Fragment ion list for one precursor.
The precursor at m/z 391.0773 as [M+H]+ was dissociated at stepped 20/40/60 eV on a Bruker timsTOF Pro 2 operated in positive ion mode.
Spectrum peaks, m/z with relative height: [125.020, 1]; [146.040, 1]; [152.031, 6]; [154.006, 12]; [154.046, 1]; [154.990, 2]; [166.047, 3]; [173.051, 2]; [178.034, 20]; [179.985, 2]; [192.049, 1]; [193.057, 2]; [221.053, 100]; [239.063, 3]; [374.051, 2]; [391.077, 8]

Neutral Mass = 390.0695
Fragments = 178.034 C9H4F2N2+, 154.006 C7H5ClNO+
Formula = C18H13ClF2N4O2
Groups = amide; benzene ring; pyrazole; aryl fluoride; aryl chloride
Smiles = Cc1cc(C(=O)Nc2ccc(C(N)=O)c(Cl)c2)nn1-c1ccc(F)cc1F
